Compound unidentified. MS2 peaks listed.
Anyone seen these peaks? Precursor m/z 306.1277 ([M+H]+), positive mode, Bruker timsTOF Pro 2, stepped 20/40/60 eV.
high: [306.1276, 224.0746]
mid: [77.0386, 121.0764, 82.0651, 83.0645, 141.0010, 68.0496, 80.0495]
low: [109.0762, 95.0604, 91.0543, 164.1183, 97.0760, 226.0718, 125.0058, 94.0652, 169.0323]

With [M+H]+ as the ion type, we get M = 306.1277 - 1.0073 = 305.1204.
40 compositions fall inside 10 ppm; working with C15H19N3O2S (+2.1 ppm; RDBE 8).
Which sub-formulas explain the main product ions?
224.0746 C11H14NO2S+, loss of C4H6N2
141.0010 C6H5O2S+, loss of C9H15N3
121.0764 C7H9N2+, loss of C8H11NO2S
82.0651 C5H8N+, loss of C10H12N2O2S
80.0495 C5H6N+, loss of C10H14N2O2S
77.0386 C6H5+, loss of C9H15N3O2S; phenyl
68.0496 C4H6N+, loss of C11H14N2O2S
Structural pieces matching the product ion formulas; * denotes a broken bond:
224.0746 *C1CN(CCS(=O)(=O)c2ccccc2)C1
141.0010 *S(=O)(=O)c1ccccc1
121.0764 *CC(C*)n1cc(C)cn1
82.0651 *CCN1CC(*)C1
The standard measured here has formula C15H19N3O2S and structure Cc1cnn(C2CN(CCS(=O)(=O)c3ccccc3)C2)c1.
